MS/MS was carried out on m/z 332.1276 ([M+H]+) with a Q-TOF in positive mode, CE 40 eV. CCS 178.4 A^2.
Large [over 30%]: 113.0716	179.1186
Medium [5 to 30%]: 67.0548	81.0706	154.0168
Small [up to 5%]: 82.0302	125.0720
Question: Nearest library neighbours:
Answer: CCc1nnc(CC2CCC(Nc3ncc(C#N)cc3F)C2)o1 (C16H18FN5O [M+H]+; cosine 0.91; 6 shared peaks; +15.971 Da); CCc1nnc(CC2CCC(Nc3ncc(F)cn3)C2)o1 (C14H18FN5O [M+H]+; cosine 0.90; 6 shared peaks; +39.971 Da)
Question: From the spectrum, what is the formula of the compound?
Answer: C16H18ClN5O
Question: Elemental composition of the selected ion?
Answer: C16H19ClN5O+
Question: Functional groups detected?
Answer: nitrile, pyridine, aryl chloride
Question: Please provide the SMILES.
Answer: CCc1nnc(CC2CCC(Nc3ncc(C#N)cc3Cl)C2)o1
